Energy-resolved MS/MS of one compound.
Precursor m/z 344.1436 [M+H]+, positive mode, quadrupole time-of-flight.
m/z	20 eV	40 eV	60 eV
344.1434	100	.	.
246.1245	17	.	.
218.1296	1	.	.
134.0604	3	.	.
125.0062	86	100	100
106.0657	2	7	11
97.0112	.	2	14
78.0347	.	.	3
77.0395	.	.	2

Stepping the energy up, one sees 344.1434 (C18H22N3O2S+) lose its lead to 125.0062 (C6H5OS+).
Formula: C18H21N3O2S
Smiles: CCc1cccnc1C(=O)N1CCN(C(=O)c2ccc(C)s2)CC1
